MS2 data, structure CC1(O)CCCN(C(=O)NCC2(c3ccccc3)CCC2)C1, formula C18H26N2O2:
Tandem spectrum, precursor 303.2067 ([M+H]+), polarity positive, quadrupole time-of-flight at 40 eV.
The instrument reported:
70.065 10
81.070 3
91.055 18
96.045 5
96.081 3
98.097 100
124.076 6
